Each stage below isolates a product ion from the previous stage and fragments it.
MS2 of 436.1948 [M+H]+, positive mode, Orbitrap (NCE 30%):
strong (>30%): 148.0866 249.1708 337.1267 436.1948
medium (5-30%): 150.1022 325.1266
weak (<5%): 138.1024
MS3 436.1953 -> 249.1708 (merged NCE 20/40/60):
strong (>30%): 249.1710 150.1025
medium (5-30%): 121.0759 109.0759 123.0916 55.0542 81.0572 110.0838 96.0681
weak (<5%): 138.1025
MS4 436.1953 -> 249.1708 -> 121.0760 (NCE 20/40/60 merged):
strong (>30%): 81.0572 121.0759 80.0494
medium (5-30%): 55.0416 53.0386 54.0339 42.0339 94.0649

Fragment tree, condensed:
C21H25F3N5O2+ -(C8H4F3NO)-> C13H21N4O+ -(C6H12N2O)-> C7H9N2+
1. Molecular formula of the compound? C21H24F3N5O2
2. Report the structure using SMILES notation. Cn1c(CNC(=O)C2CCC2)nc2c1CN(C(=O)Nc1ccc(C(F)(F)F)cc1)CC2
